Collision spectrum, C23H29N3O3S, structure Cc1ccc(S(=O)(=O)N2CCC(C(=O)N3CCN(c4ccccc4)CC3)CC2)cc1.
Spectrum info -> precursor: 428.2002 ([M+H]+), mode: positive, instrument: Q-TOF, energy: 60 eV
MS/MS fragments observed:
82.065 (8), 91.054 (100), 98.060 (2), 119.060 (2), 120.081 (16), 155.017 (34), 161.107 (2), 163.124 (10)
Ion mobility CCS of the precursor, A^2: 196.4
